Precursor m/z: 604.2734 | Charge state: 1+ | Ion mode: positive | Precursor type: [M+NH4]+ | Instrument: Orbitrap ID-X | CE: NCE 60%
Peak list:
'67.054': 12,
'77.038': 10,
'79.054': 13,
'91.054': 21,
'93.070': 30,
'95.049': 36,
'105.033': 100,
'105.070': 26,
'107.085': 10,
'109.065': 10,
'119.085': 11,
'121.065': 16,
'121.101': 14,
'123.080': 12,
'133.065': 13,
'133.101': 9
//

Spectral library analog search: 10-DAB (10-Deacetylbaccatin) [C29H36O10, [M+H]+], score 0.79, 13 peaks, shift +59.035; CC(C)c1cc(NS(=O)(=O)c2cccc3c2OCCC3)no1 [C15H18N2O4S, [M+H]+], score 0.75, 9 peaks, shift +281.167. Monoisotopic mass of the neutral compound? 586.2414. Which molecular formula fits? C31H38O11.
